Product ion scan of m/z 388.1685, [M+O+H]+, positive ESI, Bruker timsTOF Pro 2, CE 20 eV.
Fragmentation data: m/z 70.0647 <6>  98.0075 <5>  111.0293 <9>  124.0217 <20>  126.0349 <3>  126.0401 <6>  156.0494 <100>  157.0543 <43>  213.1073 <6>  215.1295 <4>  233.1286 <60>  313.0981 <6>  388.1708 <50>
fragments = 213.1073 C10H17N2OS+, 156.0494 C7H10NOS+, 124.0217 C6H6NS+, 98.0075 C4H4NS+, 70.0647 C4H8N+
formula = C20H25N3O2S
rdbe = 10
smiles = COCCc1ncc(CN2Cc3ccccc3CC2C(=O)NC2CC2)s1
